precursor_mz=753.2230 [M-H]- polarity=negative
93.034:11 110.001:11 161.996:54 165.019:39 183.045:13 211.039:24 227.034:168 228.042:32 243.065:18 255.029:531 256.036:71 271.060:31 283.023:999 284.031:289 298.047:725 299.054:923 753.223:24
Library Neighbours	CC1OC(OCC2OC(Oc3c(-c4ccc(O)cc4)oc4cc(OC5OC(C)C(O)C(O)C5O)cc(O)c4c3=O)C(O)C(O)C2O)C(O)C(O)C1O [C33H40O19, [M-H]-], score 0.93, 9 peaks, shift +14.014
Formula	C34H42O19
Rdbe	14
Class	Flavonoid glycosides
Np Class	Shikimates and Phenylpropanoids > Flavonoids > Flavonols
Groups	phenol, alcohol, methoxy, glycoside, benzene ring
Smiles	COc1cc(O)c2c(=O)c(OC3OC(COC4OC(C)C(O)C(OC5OC(C)C(O)C(O)C5O)C4O)C(O)C(O)C3O)c(-c3ccc(O)cc3)oc2c1
Name	Catharticin
Main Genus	Rhamnus
Instrument	Orbitrap ID-X
Collision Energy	NCE 20/45/60 merged
